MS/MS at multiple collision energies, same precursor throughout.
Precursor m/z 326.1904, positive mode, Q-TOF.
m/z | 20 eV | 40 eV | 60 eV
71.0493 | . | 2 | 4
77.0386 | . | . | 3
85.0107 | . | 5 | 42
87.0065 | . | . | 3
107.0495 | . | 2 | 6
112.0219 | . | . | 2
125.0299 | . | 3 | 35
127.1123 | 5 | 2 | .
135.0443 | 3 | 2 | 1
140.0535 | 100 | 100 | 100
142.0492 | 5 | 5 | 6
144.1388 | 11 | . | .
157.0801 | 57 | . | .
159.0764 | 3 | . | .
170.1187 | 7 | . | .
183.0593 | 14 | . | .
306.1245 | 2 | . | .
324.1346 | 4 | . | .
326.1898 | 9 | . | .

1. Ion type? [M+H]+
2. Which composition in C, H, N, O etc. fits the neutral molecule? C16H27N3O2S
3. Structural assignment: C1(CCC(C)NC(=O)NC(C)c2csc(CC)n2)CCCO1
